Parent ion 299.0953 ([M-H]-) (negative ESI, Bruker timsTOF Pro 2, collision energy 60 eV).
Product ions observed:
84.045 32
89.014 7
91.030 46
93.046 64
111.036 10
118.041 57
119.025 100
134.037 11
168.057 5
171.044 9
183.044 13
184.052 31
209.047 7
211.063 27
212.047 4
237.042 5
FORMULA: C15H13FN4O2
SMILES: O=C(Nc1ccncc1F)c1ccnc(NC(=O)C2CC2)c1
